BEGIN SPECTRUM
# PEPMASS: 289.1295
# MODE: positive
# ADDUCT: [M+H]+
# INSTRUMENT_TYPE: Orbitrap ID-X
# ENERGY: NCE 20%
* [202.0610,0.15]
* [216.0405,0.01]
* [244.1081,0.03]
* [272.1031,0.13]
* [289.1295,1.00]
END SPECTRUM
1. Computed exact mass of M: 288.1222
2. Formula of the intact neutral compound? C14H16N4O3
3. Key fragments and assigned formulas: 272.1031 C14H14N3O3+, 202.0610 C10H8N3O2+
4. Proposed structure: CC(C)(CNc1ccnc2c([N+](=O)[O-])cccc12)C(N)=O
